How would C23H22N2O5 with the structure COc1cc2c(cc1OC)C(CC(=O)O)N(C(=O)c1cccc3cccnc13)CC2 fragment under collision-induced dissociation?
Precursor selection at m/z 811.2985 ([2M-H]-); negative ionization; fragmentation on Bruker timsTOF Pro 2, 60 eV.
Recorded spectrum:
HIGH (>30%) at m/z 361.1547 [C22H21N2O3-].
MID (5-30%) at m/z 128.0490 [C9H6N-], 142.0661 [C10H8N-], 162.0708, 177.0935 [C11H13O2-].
CCS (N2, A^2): 271.2
